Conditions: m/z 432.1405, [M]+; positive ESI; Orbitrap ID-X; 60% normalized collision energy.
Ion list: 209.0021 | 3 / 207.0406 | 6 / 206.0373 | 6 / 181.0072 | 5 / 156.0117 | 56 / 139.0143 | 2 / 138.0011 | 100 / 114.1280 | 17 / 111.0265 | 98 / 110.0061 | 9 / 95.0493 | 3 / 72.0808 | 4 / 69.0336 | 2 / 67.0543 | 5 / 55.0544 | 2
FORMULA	C21H26N3O3S2+
PRECURSOR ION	C21H26N3O3S2+
FRAGMENTS	156.0117 C6H6NO2S+; 138.0011 C6H4NOS+; 114.1280 C7H16N+; 111.0265 C6H7S+; 110.0061 C5H4NS+
GROUPS	amide, imide, urea, thioether, piperidine, thiophene
SMILES	CCC1CCCCN1C(=O)C[N+]1=C2C=CSC2C(=O)N(CCc2cccs2)C1=O
